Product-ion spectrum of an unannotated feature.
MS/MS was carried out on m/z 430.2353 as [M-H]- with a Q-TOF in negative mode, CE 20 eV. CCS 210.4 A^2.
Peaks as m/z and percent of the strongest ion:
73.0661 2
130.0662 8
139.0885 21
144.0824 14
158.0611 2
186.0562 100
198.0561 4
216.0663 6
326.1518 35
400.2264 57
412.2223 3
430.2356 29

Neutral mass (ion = [M-H]-): 430.2353 + 1.0073 = 431.2426 Da.
82 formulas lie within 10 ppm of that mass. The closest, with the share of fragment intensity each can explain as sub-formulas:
C23H33N3O5 +1.3 ppm, 100%
C18H34ClN7O3 +3.3 ppm, 99%
C17H34N7O4P +3.7 ppm, 100%
C21H30FN7O2 -4.5 ppm, 99%
Fragment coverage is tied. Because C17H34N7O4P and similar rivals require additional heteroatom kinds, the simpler C23H33N3O5 is chosen (+1.3 ppm; RDBE 9).
How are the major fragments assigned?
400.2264 C22H30N3O4-, loss of formaldehyde (CH2O)
326.1518 C18H20N3O3-, loss of C5H12O2
216.0663 C12H10NO3-, loss of C11H22N2O2
186.0562 C11H8NO2-, loss of C12H24N2O3
144.0824 C10H10N-, loss of C13H22N2O5
139.0885 C7H11N2O-, loss of C16H21NO4
130.0662 C9H8N-, loss of C14H24N2O5
Substructures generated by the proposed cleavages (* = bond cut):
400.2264 *C1c2ccccc2CCN1C(=O)C(=O)NCC1CCCCN1C(=O)OC(C)(C)C
326.1518 *C(=O)N1CCCCC1CNC(=O)C(=O)N1CCc2ccccc2C1*
216.0663 *C(=O)C(=O)N1CCc2ccccc2C1CO
186.0562 *C(=O)C(=O)N1CCc2ccccc2C1*
Final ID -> CC(C)(C)OC(=O)N1CCCCC1CNC(=O)C(=O)N1CCc2ccccc2C1CO | C23H33N3O5
